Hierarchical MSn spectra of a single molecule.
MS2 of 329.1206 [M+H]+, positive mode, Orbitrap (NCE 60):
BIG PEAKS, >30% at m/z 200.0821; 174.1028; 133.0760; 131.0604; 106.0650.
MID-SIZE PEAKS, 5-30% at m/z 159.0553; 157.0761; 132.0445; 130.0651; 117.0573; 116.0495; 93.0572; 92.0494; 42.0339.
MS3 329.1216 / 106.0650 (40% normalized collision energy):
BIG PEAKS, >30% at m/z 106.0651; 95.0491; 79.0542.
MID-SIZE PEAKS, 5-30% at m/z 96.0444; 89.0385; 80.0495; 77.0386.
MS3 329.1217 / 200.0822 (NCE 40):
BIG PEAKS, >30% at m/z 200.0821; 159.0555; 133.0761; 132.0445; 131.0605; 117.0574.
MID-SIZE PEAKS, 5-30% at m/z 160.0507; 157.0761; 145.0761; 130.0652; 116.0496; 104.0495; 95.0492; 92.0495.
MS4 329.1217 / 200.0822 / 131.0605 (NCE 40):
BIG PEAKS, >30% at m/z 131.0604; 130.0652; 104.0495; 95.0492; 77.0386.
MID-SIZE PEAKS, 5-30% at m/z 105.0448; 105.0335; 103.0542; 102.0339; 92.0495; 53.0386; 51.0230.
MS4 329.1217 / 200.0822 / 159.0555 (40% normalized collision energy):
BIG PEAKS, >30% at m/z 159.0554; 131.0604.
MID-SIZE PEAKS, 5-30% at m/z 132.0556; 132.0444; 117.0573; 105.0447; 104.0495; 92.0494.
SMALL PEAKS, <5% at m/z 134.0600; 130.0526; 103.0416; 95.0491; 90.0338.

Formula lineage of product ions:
C17H15F2N4O+, minus C6H5F2N gives C11H10N3O+, minus C2H3N gives C9H7N2O+
Q: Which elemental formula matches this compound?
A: C17H14F2N4O
Q: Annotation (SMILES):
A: Cc1cc(NC(=O)Nc2ccc(F)c(F)c2)n(-c2ccccc2)n1
